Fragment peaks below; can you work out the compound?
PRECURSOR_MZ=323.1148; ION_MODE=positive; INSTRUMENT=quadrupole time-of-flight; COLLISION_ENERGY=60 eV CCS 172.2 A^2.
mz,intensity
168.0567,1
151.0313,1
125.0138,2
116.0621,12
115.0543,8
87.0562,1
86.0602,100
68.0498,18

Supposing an [M+H]+ ion, M works out to 323.1148 - 1.0073 = 322.1075 Da.
Candidates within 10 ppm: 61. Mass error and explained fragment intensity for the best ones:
C14H15FN4O4 -0.7 ppm, 100%
C10H14N10OS +0.8 ppm, 100%
C15H19N2O4P -2.2 ppm, 100%
C16H19ClN2O3 -2.8 ppm, 98%
C12H15ClN8O +5.6 ppm, 100%
NOTE: C16H19ClN2O3 and C14H15FN4O4 tie on coverage -> reporting C16H19ClN2O3 (-2.8 ppm, RDBE 8)
Peak-by-peak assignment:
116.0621 C9H8+, loss of C7H12ClN2O3
115.0543 C9H7+, loss of C7H13ClN2O3
86.0602 C4H8NO+, loss of C12H12ClNO2
68.0498 C4H6N+, loss of C12H14ClNO3
Annotated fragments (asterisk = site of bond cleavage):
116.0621 *c1cccc(C2(*)CC2)c1
115.0543 *c1cccc(C2(*)CC2)c1
86.0602 *C1CC(O)CN1*
Annotation: CC(=O)N1CC(O)CC1C(=O)NC1(c2cccc(Cl)c2)CC1, C16H19ClN2O3
